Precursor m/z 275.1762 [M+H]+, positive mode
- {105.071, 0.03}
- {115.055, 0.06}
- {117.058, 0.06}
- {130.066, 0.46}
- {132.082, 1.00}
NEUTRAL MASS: 274.1681
FORMULA: C16H22N2O2
GROUPS: amide; secondary amine; benzene ring
SMILES: O=C(NCC1CCOCC1)C1Cc2ccccc2CN1
INSTRUMENT: Bruker timsTOF Pro 2
COLLISION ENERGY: 40 eV
CCS: 169.7
